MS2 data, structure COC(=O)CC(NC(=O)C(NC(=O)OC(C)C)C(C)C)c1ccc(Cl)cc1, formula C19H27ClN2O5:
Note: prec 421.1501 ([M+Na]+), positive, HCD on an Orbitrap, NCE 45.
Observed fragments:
dominant, over 30% | 335.1136 [C15H21ClN2NaO3+], 92.0490, 91.0539 [C7H7+], 84.0811 [C5H10N+]
